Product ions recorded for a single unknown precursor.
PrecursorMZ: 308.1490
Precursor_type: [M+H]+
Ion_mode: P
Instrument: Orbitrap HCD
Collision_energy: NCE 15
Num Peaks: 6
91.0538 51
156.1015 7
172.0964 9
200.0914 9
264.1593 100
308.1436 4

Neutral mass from [M+H]+: 308.1490 - 1.0073 = 307.1417 Da.
Got 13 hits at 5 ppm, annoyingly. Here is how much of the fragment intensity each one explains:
C14H23F2NO2S -0.1 ppm, 100%
C16H21NO5 -0.8 ppm, 100%
C9H21N7O3S -3.0 ppm, 100%
Tie-break: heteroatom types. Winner C16H21NO5 (-0.8 ppm, RDBE 7); runner-up C9H21N7O3S needs more element kinds.
Formulas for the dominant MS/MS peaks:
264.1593 C15H22NO3+, loss of carbon dioxide (CO2)
200.0914 C9H14NO4+, loss of C7H8O
172.0964 C8H14NO3+, loss of C8H8O2
156.1015 C8H14NO2+, loss of C8H8O3
91.0538 C7H7+, loss of C9H15NO5; benzyl/tropylium
Suggested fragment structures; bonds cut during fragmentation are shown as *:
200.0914 *C(=O)N1CC(C(=O)OC)CCC1CO
172.0964 *N1CC(C(=O)OC)CCC1CO
156.1015 *CC1CCC(C(=O)OC)CN1*
91.0538 *Cc1ccccc1
The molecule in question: 1-benzyl 3-methyl 6-(hydroxymethyl)piperidine-1,3-dicarboxylate (C16H21NO5), SMILES COC(=O)C1CCC(CO)N(C(=O)OCc2ccccc2)C1.
